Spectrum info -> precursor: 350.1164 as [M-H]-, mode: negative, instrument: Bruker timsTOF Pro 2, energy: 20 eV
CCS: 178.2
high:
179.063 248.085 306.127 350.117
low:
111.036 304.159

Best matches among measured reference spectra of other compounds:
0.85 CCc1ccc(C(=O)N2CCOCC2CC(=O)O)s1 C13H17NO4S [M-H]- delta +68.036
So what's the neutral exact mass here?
351.1230
Deduce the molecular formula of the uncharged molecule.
C16H18FN3O5
Rings/DBs:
9
Structure, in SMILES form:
O=C1NCCN1c1ccc(F)c(C(=O)N2CCOCC2CC(=O)O)c1
Title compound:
2-{4-[2-fluoro-5-(2-oxoimidazolidin-1-yl)benzoyl]morpholin-3-yl}acetic acid
